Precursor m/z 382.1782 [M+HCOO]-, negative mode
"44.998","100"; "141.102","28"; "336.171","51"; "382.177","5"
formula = C17H24FN3O3
precursor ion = C18H25FN3O5-
smiles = C1CCN(C(=O)NCc2ccc(OCC)c(F)c2)CC1C(=O)NC
instrument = Orbitrap ID-X
collision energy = NCE 15%
